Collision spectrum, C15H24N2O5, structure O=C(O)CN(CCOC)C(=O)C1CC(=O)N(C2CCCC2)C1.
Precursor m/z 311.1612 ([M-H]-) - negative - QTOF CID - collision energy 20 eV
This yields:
{122.0608(25), 124.0767(39), 132.0664(200), 138.0556(152), 150.0925(44), 156.1032(29), 170.0821(166), 178.0873(984), 180.1030(161), 235.1450(79), 267.1711(103), 311.1615(1000)}
